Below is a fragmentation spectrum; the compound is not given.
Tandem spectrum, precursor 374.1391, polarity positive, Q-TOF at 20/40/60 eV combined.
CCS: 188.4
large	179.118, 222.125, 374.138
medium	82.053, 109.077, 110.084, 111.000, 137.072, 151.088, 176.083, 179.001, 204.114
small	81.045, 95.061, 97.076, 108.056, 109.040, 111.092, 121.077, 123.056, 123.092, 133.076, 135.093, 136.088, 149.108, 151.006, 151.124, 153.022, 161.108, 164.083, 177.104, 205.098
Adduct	[M+H]+
Formula	C18H20ClN5O2
Smiles	CCn1ccnc1C1OCCCC1Nc1nc(-c2cccc(Cl)c2)no1
